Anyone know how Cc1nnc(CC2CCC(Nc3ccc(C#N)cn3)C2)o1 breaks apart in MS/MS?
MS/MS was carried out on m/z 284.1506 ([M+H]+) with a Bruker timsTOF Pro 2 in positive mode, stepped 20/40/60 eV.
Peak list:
284.1511 | 100; 165.1030 | 100; 99.0560 | 50; 120.0565 | 33; 67.0547 | 26; 103.0297 | 16; 266.1402 | 10; 81.0702 | 7; 79.0544 | 6; 228.1135 | 4; 65.0391 | 3; 76.0185 | 3; 159.0672 | 3; 123.0922 | 3; 77.0390 | 2; 111.0563 | 2
CCS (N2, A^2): 167.4
